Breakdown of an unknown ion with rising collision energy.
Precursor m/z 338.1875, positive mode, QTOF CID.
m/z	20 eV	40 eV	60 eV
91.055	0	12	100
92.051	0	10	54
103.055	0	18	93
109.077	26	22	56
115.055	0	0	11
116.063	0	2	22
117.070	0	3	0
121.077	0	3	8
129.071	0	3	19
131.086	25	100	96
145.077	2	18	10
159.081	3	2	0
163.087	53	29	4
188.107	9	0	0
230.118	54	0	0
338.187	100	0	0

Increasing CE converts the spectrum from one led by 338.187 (C20H24N3O2+) to one led by 91.055 (C7H7+).
ADDUCT	[M+H]+
FRAGMENTS	230.118 C14H16NO2+; 163.087 C9H11N2O+; 145.077 C9H9N2+; 131.086 C10H11+; 129.071 C10H9+; 116.063 C9H8+; 115.055 C9H7+; 109.077 C6H9N2+
FORMULA	C20H23N3O2
SMILES	Cc1cccc(NC(=O)CCNC(=O)C2(c3ccccc3)CCC2)n1
